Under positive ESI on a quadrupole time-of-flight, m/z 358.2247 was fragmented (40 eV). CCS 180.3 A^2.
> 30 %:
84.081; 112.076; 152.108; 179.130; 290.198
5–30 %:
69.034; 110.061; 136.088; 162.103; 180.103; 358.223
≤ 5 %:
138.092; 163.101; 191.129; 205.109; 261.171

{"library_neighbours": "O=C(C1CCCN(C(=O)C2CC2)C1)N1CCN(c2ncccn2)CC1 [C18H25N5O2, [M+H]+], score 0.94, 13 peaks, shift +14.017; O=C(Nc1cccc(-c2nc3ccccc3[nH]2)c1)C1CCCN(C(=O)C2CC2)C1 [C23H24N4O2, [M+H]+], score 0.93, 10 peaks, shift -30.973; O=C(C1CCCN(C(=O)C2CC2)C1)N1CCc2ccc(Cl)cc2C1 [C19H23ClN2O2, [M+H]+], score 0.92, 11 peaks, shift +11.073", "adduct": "[M+H]+", "neutral_mass": "357.2165", "candidate_formulas": "C19H27N5O2 (+2.7 ppm), C15H32FNO7 (+3.2 ppm), C16H28F5N3 (-8.2 ppm); 29 CHNOPSFCl formulas within 10 ppm", "formula": "C19H27N5O2", "diagnostic_ions": "84.081 = tetrahydropyridinium (piperidine type)", "smiles": "Cc1nccc(N2CCN(C(=O)C3CCCN(C(=O)C4CC4)C3)CC2)n1", "name": "4-[4-(1-cyclopropanecarbonylpiperidine-3-carbonyl)piperazin-1-yl]-2-methylpyrimidine"}
